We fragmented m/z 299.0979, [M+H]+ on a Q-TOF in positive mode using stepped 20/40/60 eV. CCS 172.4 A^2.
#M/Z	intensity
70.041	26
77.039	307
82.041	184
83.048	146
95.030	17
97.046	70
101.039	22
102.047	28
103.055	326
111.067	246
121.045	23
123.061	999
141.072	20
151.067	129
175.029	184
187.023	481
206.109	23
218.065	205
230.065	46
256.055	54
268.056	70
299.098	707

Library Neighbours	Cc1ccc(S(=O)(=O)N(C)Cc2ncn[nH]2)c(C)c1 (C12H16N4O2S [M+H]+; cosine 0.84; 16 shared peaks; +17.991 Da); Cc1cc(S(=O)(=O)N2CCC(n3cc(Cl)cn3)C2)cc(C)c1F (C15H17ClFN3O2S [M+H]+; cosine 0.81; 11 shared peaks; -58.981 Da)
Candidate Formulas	C20H11FN2 (0.0 ppm), C11H22O5S2 (-0.8 ppm), C12H15FN4O2S (+2.2 ppm), C10H20FN2O3PS (-3.4 ppm); 44 CHNOPSFCl formulas within 10 ppm
Formula	C12H15FN4O2S
Precursor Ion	C12H16FN4O2S+
Fragments	268.056 C11H11FN3O2S+, 230.065 C10H13FNO2S+, 218.065 C9H13FNO2S+, 187.023 C8H8FO2S+, 123.061 C8H8F+
Smiles	Cc1cc(S(=O)(=O)N(C)Cc2nnc[nH]2)cc(C)c1F
